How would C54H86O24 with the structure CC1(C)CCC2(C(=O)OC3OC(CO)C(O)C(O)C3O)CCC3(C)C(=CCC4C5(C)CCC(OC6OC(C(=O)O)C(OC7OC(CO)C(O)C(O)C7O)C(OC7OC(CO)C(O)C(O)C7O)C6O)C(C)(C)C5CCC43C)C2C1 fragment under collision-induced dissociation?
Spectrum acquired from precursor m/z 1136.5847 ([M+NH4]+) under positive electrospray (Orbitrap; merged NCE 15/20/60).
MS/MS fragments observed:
strong (>30%): 145.0494 163.0601 321.0822 339.0924 439.3582
medium (5-30%): 85.0281 141.0181 159.0290
